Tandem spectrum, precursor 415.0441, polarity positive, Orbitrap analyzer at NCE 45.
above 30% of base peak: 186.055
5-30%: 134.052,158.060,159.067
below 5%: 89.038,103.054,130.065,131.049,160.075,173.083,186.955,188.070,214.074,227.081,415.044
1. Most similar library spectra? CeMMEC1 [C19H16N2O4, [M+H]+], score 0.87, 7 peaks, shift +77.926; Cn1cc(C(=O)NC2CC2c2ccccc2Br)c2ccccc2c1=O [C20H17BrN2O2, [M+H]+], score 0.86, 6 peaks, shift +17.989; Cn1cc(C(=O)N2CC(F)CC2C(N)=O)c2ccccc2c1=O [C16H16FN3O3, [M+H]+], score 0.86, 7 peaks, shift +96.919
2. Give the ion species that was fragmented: [M+H]+
3. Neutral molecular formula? C20H16BrFN2O2
4. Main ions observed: 214.074 C12H10N2O2+; 186.055 C11H8NO2+; 160.075 C10H10NO+; 159.067 C10H9NO+; 158.060 C10H8NO+; 134.052 C9H7F+
5. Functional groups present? amide; benzene ring; pyridine; aryl fluoride; aryl bromide
6. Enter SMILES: Cn1cc(C(=O)NC2CC2c2ccc(Br)c(F)c2)c2ccccc2c1=O
